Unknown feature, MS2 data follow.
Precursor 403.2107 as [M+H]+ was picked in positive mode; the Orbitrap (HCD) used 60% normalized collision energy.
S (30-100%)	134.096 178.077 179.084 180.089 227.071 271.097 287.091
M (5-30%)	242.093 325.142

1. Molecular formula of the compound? C23H30O6
2. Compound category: Tannins / Hydrolyzable tannins
3. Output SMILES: COc1cc2c(c(O)c1OC)-c1c(cc(OC)c(OC)c1OC)CC(C)C(C)C2
4. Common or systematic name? Schisanhenol
